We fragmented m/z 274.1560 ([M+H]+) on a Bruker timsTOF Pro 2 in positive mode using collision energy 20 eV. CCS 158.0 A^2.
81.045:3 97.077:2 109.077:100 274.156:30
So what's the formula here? C15H19N3O2. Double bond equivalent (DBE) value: 8. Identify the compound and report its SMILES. CCn1ccnc1CNCC1COc2ccccc2O1.
